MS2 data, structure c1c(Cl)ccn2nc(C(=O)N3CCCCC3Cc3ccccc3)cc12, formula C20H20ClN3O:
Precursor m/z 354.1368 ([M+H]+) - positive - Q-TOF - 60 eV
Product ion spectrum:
Intense (over 30%): 116.037; 123.996; 151.007; 179.001
Moderate (5 to 30%): 91.055; 115.030; 117.070
Faint (up to 5%): 96.985; 115.055
Collision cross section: 180.3
